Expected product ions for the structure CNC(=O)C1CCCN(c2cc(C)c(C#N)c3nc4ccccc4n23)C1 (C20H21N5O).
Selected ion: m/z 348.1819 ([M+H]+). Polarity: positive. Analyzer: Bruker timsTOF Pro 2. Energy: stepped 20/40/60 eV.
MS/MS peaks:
mass | 126.092 | 195.079 | 207.079 | 208.087 | 222.092 | 223.097 | 224.082 | 235.098 | 246.091 | 261.114 | 348.183
Relative | 39 | 46 | 33 | 51 | 37 | 55 | 36 | 199 | 36 | 125 | 999
assignment | C7H12NO+ | - | - | C13H10N3+ | - | C13H11N4+ | - | C14H11N4+ | - | C16H13N4+ | C20H22N5O+
CCS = 182.6
